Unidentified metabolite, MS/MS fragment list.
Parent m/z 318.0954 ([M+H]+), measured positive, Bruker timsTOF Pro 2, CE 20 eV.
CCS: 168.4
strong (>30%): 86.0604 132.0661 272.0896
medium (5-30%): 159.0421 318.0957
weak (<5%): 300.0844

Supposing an [M+H]+ ion, M works out to 318.0954 - 1.0073 = 317.0881 Da.
Mass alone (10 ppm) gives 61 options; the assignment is C14H14F3NO4, error +2.0 ppm, RDBE 7.
Explaining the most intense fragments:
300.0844 C14H13F3NO3+, loss of water (H2O)
272.0896 C13H13F3NO2+, loss of formic acid (or H2O + CO) (CH2O2)
159.0421 C8H6F3+, loss of C6H9NO4
132.0661 C5H10NO3+, loss of C9H5F3O
86.0604 C4H8NO+, loss of C10H7F3O3
The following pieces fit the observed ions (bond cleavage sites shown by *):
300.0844 *C(=O)C1COCCN1C(=O)Cc1cccc(C(F)(F)F)c1
272.0896 *C1COCCN1C(=O)Cc1cccc(C(F)(F)F)c1
159.0421 *Cc1cccc(C(F)(F)F)c1
132.0661 *N1CCOCC1C(=O)O
Note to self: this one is C(F)(F)(F)c1cccc(CC(=O)N2CCOCC2C(=O)O)c1, C14H14F3NO4.
